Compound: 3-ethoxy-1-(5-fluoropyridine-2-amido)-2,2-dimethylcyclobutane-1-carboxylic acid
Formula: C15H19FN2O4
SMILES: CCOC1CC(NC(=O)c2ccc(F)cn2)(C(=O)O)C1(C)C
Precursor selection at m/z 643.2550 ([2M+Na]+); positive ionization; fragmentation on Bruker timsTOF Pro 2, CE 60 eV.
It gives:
> pic 163.0282 / 6
> pic 164.0124 / 100
> pic 164.1046 / 6
> pic 164.1086 / 3
> pic 243.0906 / 10
> pic 287.0802 / 6
